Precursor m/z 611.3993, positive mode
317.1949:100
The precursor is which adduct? [2M+Na]+. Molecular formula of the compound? C15H26N4O2. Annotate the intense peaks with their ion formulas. 317.1949 C15H26N4NaO2+. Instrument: Bruker timsTOF Pro 2. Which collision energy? 20 eV. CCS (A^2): 260.0.
